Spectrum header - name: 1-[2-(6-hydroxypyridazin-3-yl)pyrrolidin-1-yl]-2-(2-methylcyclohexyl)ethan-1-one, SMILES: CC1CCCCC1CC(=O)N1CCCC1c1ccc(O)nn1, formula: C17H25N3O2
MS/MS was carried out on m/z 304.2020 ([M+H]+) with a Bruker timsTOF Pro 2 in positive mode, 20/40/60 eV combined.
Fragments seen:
[70.0662, 4; 95.0862, 4; 97.0404, 14; 111.1173, 3; 134.0485, 3; 139.1127, 2; 147.0564, 5; 149.0720, 13; 166.0985, 100; 304.2022, 33]
CCS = 176.0
